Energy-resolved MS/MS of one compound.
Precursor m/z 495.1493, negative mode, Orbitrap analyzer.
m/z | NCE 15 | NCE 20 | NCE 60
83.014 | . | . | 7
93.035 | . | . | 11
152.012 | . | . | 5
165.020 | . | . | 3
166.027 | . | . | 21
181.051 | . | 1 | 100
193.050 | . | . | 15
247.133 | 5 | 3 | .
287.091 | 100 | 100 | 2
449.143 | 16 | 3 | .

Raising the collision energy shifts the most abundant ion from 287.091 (C16H15O5-) to 181.051 (C9H9O4-).
ADDUCT	[M+HCOO]-
FRAGMENTS	449.143 C22H25O10-, 287.091 C16H15O5-, 193.050 C10H9O4-, 181.051 C9H9O4-, 166.027 C8H6O4-, 93.035 C6H5O-
FORMULA	C22H26O10
CLASS	Flavonoids / Flavonoid glycosides
NP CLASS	Shikimates and Phenylpropanoids; Flavonoids
SMILES	COc1ccc(CCC(=O)c2c(O)cc(O)cc2OC2OC(CO)C(O)C(O)C2O)cc1
REPORTED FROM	Iryanthera sagotiana
